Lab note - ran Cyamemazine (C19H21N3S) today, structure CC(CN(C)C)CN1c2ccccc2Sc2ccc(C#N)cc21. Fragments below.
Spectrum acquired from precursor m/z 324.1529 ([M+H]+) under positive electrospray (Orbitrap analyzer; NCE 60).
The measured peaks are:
237.0486 <5> <C14H9N2S+>
205.0764 <12> <C14H9N2+>
100.1121 <18> <C6H14N+>
58.0651 <100> <C3H8N+>
